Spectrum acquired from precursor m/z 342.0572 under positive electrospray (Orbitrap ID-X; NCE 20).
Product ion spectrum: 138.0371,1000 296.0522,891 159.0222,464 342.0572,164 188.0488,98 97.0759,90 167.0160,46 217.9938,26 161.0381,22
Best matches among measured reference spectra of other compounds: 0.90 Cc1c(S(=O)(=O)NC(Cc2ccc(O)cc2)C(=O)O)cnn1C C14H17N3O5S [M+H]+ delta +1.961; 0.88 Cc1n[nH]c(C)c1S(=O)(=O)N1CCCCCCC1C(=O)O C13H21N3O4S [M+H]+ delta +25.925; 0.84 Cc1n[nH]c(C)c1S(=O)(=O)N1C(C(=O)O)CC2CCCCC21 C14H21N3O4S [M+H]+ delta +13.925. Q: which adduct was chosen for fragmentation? [M+H]+. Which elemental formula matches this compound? C13H15N3O4S2. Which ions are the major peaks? 296.0522 C12H14N3O2S2+; 188.0488 C6H10N3O2S+; 167.0160 C8H7O2S+; 159.0222 C5H7N2O2S+; 138.0371 C7H8NS+; 97.0759 C5H9N2+. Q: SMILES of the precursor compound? Cc1c(S(=O)(=O)N2CCc3sccc3C2C(=O)O)cnn1C. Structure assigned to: 5-[(1,5-dimethyl-1H-pyrazol-4-yl)sulfonyl]-4H,5H,6H,7H-thieno[3,2-c]pyridine-4-carboxylic acid.
